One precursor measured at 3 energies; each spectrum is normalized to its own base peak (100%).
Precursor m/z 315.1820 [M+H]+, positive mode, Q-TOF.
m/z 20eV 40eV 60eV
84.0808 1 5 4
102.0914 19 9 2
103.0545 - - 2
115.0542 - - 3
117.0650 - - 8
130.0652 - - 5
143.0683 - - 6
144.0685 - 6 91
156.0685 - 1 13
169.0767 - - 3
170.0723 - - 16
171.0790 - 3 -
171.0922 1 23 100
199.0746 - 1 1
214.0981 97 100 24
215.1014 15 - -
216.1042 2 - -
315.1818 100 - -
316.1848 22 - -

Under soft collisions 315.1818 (C17H23N4O2+) leads; under hard collisions 171.0922 (C11H11N2+) leads.
fragments: 214.0981 C12H12N3O+, 171.0922 C11H11N2+, 170.0723 C10H8N3+, 156.0685 C10H8N2+, 144.0685 C9H8N2+, 102.0914 C5H12NO+
formula: C17H22N4O2
smiles: CC(NC(=O)N1CCCC1CO)c1cccc(-n2ccnc2)c1
